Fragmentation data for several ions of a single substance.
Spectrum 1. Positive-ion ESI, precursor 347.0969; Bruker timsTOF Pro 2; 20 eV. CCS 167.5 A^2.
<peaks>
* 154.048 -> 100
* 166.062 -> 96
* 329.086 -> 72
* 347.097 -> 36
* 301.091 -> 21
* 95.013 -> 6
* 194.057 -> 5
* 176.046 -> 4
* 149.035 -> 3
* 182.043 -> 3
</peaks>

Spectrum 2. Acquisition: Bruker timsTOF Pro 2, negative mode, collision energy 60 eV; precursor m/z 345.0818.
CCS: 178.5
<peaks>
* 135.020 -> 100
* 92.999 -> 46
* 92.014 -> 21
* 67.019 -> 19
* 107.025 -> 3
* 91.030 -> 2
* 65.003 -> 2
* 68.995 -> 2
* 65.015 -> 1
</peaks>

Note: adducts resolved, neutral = 346.0896 from 347.0969 as [M+H]+; 346.0891 from 345.0818 as [M-H]-.
{"formula": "C13H13F3N4O4", "fragments": "from the [M-H]- precursor, 135.020 C6H3N2O2-, 107.025 C5H3N2O-, 92.999 C5HO2-, 92.014 C5H2NO-, 67.019 C4H3O-", "smiles": "CC(C)(NC(=O)C(F)(F)F)C(=O)NCc1noc(-c2ccco2)n1"}
